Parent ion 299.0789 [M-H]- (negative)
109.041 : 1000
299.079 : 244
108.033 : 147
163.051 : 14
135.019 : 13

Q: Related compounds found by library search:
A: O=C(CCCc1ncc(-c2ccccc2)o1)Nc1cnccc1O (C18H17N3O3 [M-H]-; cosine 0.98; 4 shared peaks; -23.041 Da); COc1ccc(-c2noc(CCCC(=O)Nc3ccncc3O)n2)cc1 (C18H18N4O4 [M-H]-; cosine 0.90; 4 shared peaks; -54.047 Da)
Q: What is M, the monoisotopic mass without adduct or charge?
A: 300.0859
Q: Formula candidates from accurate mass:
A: C14H12N4O4 (+1.1 ppm), C12H20ClF2O2P (+1.4 ppm), C15H8N8 (-3.4 ppm); 44 CHNOPSFCl formulas within 10 ppm
Q: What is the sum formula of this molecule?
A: C14H12N4O4
Q: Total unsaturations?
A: 11
Q: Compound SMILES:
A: O=C(CCc1nc(-c2ccoc2)no1)Nc1cnccc1O
Q: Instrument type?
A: Bruker timsTOF Pro 2
Q: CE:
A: 20/40/60 eV combined
Q: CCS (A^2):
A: 171.7
